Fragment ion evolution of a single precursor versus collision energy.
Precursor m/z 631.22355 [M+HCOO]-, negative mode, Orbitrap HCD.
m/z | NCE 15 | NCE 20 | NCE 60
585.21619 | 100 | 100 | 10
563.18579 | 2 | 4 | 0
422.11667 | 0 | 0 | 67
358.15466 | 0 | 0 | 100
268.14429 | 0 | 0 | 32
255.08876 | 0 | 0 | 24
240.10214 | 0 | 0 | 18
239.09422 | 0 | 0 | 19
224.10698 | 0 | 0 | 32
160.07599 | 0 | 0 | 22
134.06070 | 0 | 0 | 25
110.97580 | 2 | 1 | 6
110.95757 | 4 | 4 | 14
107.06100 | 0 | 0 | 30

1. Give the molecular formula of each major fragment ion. 585.21619 C32H33N4O5S-, 422.11667 C22H20N3O4S-, 268.14429 C16H18N3O-, 160.07599 C10H10NO-, 134.06070 C8H8NO-, 107.06100 C6H7N2-
2. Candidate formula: C32H34N4O5S
3. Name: Orexin 2 Receptor Agonist
4. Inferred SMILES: COc1ccc(-c2cccc(C(=O)N(C)C)c2)cc1S(=O)(=O)Nc1cccc(NCCNC(=O)c2cccc(C)c2)c1
